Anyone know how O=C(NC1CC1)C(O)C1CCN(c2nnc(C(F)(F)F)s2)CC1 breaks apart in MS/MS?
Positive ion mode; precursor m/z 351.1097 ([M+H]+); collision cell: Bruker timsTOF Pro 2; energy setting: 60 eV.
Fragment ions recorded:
182.0001 100
248.0467 21
77.0397 14
266.0573 13
170.0003 11
79.0548 8
94.0662 7
152.9741 7
220.0146 5
71.9915 4
123.0173 4
147.0161 4
